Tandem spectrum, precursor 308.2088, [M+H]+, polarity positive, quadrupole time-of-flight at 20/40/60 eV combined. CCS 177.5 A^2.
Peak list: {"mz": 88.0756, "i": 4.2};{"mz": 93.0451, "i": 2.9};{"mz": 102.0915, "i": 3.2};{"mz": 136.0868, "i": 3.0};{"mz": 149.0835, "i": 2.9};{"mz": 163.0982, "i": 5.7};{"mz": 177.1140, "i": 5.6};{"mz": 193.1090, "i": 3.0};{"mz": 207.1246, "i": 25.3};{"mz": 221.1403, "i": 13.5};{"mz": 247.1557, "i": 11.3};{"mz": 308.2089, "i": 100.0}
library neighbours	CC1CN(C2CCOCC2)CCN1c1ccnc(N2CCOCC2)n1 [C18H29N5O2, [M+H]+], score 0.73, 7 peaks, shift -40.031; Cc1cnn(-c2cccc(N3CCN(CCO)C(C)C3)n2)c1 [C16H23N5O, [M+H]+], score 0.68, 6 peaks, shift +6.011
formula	C15H25N5O2
precursor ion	C15H26N5O2+
groups	alcohol; tertiary amine; piperazine; morpholine; pyrimidine
name	2-{2-methyl-4-[2-(morpholin-4-yl)pyrimidin-4-yl]piperazin-1-yl}ethan-1-ol
smiles	CC1CN(c2ccnc(N3CCOCC3)n2)CCN1CCO
